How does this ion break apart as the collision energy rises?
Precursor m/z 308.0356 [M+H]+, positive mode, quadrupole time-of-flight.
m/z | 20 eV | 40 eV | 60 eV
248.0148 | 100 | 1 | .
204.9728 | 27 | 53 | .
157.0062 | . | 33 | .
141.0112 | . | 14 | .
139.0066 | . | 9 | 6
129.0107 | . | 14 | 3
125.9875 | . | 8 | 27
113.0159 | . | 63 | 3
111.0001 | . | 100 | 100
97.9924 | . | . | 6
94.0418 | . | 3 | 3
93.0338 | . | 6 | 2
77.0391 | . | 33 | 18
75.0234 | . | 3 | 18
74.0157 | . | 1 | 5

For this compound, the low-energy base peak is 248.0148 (C9H11ClNO3S+) and the high-energy base peak is 111.0001 (C6H4Cl+).
Which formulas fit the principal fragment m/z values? 248.0148 C9H11ClNO3S+, 204.9728 C7H6ClO3S+, 141.0112 C7H6ClO+, 129.0107 C6H6ClO+, 113.0159 C6H6Cl+, 111.0001 C6H4Cl+, 77.0391 C6H5+, 75.0234 C6H3+
State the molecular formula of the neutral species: C11H14ClNO5S
Canonical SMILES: COc1ccc(Cl)cc1S(=O)(=O)N(C)CCC(=O)O
